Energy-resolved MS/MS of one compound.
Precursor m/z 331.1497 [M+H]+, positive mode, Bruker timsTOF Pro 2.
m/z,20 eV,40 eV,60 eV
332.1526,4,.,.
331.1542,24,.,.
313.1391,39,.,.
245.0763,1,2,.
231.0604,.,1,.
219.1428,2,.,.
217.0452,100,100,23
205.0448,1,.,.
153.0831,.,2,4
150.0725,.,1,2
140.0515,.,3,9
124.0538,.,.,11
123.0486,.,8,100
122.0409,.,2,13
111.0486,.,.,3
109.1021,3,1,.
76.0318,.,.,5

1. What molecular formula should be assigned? C15H23FN2O3S
2. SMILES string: CNS(=O)(=O)c1ccc(NCC2(C)CCCCC2O)c(F)c1
3. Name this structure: 3-fluoro-4-{[(2-hydroxy-1-methylcyclohexyl)methyl]amino}-N-methylbenzene-1-sulfonamide
